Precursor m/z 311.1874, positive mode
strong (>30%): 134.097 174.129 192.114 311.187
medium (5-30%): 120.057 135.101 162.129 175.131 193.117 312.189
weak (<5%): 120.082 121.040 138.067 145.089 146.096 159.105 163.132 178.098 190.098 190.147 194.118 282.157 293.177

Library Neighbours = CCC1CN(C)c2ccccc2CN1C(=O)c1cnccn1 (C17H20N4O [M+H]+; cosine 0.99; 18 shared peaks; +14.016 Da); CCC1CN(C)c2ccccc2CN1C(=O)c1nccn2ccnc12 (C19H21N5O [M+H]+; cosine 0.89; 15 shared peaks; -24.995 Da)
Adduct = [M+H]+
Formula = C18H22N4O
Fragments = 192.114 C10H14N3O+; 190.098 C10H12N3O+; 178.098 C9H12N3O+; 174.129 C12H16N+; 162.129 C11H16N+; 134.097 C9H12N+; 120.057 C6H6N3+
Rdbe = 10
Groups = amide, aniline nitrogen, benzene ring
Smiles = CCC1CN(C)c2ccccc2CN1C(=O)c1cnc(C)cn1
Instrument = Bruker timsTOF Pro 2
Collision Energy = 20 eV
Ccs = 177.3
